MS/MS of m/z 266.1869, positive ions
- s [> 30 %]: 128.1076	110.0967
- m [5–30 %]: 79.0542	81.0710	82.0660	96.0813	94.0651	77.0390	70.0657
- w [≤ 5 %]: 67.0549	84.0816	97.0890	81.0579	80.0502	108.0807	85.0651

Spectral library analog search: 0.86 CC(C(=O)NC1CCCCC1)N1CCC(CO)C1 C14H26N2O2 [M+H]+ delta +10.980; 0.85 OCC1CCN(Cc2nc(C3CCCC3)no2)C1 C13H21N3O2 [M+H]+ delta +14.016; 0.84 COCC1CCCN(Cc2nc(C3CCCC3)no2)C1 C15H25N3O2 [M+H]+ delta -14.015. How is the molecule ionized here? [M+H]+. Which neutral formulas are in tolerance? C7H23N9S (-0.3 ppm), C14H23N3O2 (+2.2 ppm), C9H24ClN7 (+5.5 ppm), C7H20FN9O (+8.1 ppm); 7 CHNOPSFCl formulas within 10 ppm. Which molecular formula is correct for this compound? C14H23N3O2. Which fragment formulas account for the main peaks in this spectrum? 128.1076 C7H14NO+, 110.0967 C7H12N+, 96.0813 C6H10N+, 94.0651 C6H8N+, 82.0660 C5H8N+, 81.0710 C6H9+, 79.0542 C6H7+, 77.0390 C6H5+. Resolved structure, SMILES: OCC1CCCN(Cc2nc(C3CCCC3)no2)C1. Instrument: Bruker timsTOF Pro 2. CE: 60 eV. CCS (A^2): 167.0.
